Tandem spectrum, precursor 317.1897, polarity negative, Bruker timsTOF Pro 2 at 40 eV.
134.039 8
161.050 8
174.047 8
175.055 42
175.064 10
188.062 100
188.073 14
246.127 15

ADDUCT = [M-H]-
CANDIDATE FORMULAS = C16H23FN6 (+0.5 ppm), C10H25F3N6O2 (-6.7 ppm), C20H27FO2 (-8.0 ppm); 16 CHNOPSFCl formulas within 10 ppm
FORMULA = C16H23FN6
PRECURSOR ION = C16H22FN6-
FRAGMENTS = 246.127 C13H15FN4-, 188.062 C10H7FN3-, 134.039 C8H5FN-
RDBE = 8
GROUPS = tertiary amine, aniline nitrogen, benzene ring, piperidine, aryl fluoride
SMILES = C1CC(Nc2ccc(-c3nnnn3C(C)C)c(F)c2)CCN1C
